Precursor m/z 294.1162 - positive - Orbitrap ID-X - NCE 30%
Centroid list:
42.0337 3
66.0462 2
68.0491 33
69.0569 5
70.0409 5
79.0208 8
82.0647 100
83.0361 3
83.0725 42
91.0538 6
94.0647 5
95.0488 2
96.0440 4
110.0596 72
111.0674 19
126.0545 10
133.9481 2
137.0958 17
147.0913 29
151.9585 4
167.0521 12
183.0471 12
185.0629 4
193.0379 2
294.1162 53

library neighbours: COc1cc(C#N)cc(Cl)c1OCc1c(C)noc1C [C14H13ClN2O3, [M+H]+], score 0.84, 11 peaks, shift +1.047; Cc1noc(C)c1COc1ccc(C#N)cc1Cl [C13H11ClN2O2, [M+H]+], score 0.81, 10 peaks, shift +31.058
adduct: [M+H]+
candidate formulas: C9H18F3NO6 (+1.0 ppm), C8H19N7OS2 (-1.1 ppm), C15H19NO3S (+1.2 ppm), C10H14F3N5O2 (-3.5 ppm), C16H12FN5 (+4.3 ppm); 12 CHNOPSFCl formulas within 5 ppm
formula: C15H19NO3S
fragments: 183.0471 C9H11O2S+; 167.0521 C9H11OS+; 111.0674 C6H9NO+; 110.0596 C6H8NO+; 91.0538 C7H7+; 83.0725 C5H9N+; 82.0647 C5H8N+; 68.0491 C4H6N+
diagnostic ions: 91.0538 = benzyl/tropylium
smiles: Cc1noc(C)c1CS(=O)(=O)c1ccc(C(C)C)cc1
